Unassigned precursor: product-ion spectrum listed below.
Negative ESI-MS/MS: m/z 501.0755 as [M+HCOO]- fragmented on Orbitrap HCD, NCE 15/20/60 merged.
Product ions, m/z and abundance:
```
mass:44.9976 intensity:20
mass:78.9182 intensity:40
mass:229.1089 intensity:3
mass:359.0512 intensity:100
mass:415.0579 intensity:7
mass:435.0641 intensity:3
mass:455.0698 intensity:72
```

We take [M+HCOO]-, so the intact neutral weighs 501.0755 - 44.9982 = 456.0773 Da.
Elemental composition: C19H20BrF3N4O, +0.1 ppm, RDBE 10.
Going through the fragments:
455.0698 C19H19BrF3N4O-, loss of formic acid from the adduct (CH2O2)
415.0579 C19H17BrFN4O-, loss of CH4F2O2
359.0512 C16H16BrN4O-, loss of C4H5F3O2
78.9182 Br-, loss of C20H21F3N4O3; bromide
Spectrum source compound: O=C(c1cc2n(n1)C(C(F)(F)F)CC(c1ccc(Br)cc1)N2)N1CCCCC1, C19H20BrF3N4O.
